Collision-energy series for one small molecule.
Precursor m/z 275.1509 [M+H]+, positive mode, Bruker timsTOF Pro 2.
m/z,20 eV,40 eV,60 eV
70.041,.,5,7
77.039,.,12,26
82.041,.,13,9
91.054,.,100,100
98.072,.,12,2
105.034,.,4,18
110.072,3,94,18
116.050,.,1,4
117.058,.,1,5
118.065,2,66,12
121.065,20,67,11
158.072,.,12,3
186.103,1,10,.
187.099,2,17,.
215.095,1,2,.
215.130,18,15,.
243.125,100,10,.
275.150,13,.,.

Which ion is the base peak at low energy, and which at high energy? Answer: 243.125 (C13H15N4O+) and 91.054 (C7H7+), respectively.
Question: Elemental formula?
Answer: C14H18N4O2
Question: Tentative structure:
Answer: CCn1cnnc1CNC(=O)C(OC)c1ccccc1
